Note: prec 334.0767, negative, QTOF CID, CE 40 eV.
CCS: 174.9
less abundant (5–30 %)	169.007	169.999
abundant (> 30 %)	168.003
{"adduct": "[M-H]-", "formula": "C16H15ClFN3O2", "fragments": "168.003 C8H4ClFN-", "smiles": "O=C1CC2CCC(CN1)N2C(=O)c1[nH]c2ccc(F)cc2c1Cl"}
